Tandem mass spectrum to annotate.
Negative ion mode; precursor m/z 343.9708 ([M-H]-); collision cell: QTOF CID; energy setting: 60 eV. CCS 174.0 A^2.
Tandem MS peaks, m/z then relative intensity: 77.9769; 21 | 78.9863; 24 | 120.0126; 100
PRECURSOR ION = C11H11BrN3O3S-
FRAGMENTS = 120.0126 C3H6NO2S-, 78.9863 CH3O2S-, 77.9769 CH2O2S-
FORMULA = C11H12BrN3O3S
SMILES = CC(NS(C)(=O)=O)c1nc(-c2ccc(Br)cc2)no1
NAME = N-{1-[3-(4-bromophenyl)-1,2,4-oxadiazol-5-yl]ethyl}methanesulfonamide
